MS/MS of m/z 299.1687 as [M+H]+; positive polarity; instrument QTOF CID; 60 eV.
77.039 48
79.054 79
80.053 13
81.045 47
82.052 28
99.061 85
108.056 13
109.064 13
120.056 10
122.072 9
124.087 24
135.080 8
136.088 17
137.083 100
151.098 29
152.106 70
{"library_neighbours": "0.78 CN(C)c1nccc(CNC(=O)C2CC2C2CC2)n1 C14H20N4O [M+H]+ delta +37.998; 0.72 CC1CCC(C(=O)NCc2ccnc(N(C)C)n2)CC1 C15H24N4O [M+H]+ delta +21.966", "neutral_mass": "298.1605", "formula": "C14H20F2N4O", "fragments": "151.098 C7H11N4+; 124.087 C6H10N3+; 109.064 C7H9O+; 108.056 C5H6N3+; 99.061 C6H8F+; 81.045 C4H5N2+; 79.054 C6H7+; 77.039 C6H5+", "smiles": "CN(C)c1nccc(CNC(=O)C2CCCC(F)(F)C2)n1"}
